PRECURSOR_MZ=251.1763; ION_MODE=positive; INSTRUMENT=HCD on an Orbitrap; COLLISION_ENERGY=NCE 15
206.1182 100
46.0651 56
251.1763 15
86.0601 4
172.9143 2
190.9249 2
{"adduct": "[M+H]+", "formula": "C14H22N2O2", "neutral_losses": "C2H7N (dimethylamine or ethylamine) to 206.1182", "class": "Phenoxy compounds", "smiles": "CCN(C)C(=O)Oc1cccc(C(C)N(C)C)c1", "name": "rivastigmine"}
